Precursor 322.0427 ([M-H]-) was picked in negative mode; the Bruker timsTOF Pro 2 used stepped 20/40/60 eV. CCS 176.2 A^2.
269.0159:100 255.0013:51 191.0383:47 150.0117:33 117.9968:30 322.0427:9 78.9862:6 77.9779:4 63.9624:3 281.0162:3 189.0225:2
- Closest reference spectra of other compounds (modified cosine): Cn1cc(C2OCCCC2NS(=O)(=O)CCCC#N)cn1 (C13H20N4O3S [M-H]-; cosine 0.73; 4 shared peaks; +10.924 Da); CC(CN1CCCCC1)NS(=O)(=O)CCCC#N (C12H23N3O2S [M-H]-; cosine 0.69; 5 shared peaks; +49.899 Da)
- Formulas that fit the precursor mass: C9H17ClF2NO5P (-0.4 ppm), C12H8ClF2N7 (+0.6 ppm), C14H14ClN3O2S (+1.4 ppm), C20H6FN3O (+1.5 ppm), C14H8F3N3O3 (-5.6 ppm); 85 CHNOPSFCl formulas within 10 ppm
- what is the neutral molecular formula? C14H14ClN3O2S
- PRECURSOR_FORMULA: C14H13ClN3O2S-
- Report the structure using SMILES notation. N#CCCCS(=O)(=O)Cc1ccn(-c2ccc(Cl)cc2)n1
